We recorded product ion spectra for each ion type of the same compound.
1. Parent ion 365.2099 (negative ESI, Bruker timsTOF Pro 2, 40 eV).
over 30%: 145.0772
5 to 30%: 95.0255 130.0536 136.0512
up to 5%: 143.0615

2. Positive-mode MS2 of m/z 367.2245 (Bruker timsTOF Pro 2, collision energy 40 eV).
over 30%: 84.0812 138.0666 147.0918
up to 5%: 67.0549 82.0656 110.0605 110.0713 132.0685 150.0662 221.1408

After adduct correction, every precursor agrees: 366.2172 from 365.2099 as [M-H]-; 366.2172 from 367.2245 as [M+H]+.
Formula	C20H26N6O
Fragments	from the [M+H]+ precursor, 147.0918 C9H11N2+; 138.0666 C6H8N3O+; 132.0685 C8H8N2+; 110.0605 C6H8NO+; 84.0812 C5H10N+
Smiles	n1c(CC)n(C2CCN(C(=O)Nc3cn(C)nc3C)CC2)c2ccccc12
